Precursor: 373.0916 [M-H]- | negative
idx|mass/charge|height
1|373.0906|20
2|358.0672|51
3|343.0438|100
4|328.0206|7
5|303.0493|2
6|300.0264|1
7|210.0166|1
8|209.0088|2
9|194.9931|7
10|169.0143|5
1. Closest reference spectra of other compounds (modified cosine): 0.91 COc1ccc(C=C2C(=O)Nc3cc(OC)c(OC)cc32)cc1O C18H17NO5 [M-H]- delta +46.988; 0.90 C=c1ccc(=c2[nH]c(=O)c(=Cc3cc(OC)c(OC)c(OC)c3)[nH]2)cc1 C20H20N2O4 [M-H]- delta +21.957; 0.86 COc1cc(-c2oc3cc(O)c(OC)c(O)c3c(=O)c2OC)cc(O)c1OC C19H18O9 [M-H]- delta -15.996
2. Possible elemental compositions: C12H20F6O4S (+0.6 ppm), C9H19ClF4N4O5 (+2.3 ppm), C17H17F3O6 (+3.1 ppm), C19H18O8 (-3.5 ppm); 73 CHNOPSFCl formulas within 5 ppm
3. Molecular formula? C19H18O8
4. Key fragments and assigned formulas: 358.0672 C18H14O8-, 343.0438 C17H11O8-
5. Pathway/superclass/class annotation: Shikimates and Phenylpropanoids / Flavonoids
6. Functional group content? phenol; methoxy; benzene ring
7. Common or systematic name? Skullcapflavone II
8. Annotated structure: COc1cccc(O)c1-c1cc(=O)c2c(O)c(OC)c(OC)c(OC)c2o1
9. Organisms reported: Scutellaria baicalensis, Scutellaria guatemalensis, Scutellaria alpina
10. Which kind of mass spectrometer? Orbitrap ID-X
11. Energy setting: NCE 30
